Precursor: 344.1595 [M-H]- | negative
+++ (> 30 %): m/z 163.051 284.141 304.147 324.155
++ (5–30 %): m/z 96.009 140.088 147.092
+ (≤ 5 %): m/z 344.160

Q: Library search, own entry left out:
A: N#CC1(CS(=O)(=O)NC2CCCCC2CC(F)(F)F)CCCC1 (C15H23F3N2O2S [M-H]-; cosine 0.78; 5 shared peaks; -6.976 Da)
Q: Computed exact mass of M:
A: 345.1664
Q: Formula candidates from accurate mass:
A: C16H22F3N3O2 (+1.1 ppm), C13H23N5O6 (+5.6 ppm), C11H25F2N5O3S (+6.3 ppm), C9H25FN7O4P (-6.3 ppm), C15H24FN3O5 (-9.3 ppm); 47 CHNOPSFCl formulas within 10 ppm
Q: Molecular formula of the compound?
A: C16H22F3N3O2
Q: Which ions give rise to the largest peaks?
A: 324.155 C16H20F2N3O2-; 304.147 C16H19FN3O2-; 163.051 C8H7N2O2-
Q: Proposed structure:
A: O=C(CCc1nc(C2CC2)no1)NC1CCCCC1CC(F)(F)F
Q: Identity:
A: 3-(3-cyclopropyl-1,2,4-oxadiazol-5-yl)-N-[(1S,2S)-2-(2,2,2-trifluoroethyl)cyclohexyl]propanamide
Q: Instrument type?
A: Bruker timsTOF Pro 2
Q: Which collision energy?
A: 20 eV
Q: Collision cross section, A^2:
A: 184.0
